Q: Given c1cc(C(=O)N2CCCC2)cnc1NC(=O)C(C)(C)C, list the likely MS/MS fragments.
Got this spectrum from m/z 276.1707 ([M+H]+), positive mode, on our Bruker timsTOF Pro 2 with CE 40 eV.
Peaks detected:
- Abundant (above 30% of base peak): 98.060 [C5H8NO+]; 121.040 [C6H5N2O+]; 123.056 [C6H7N2O+]; 175.087 [C10H11N2O+]; 192.114 [C10H14N3O+]; 202.098 [C11H12N3O+]
- Less abundant (5-30%): 70.029 [C3H4NO+]; 70.065 [C4H8N+]; 106.029 [C6H4NO+]; 124.040; 131.024 [C7H3N2O+]; 133.040 [C7H5N2O+]; 193.097 [C10H13N2O2+]; 276.171 [C15H22N3O2+]
- Low abundance (below 5%): 78.033 [C5H4N+]
CCS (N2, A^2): 173.3
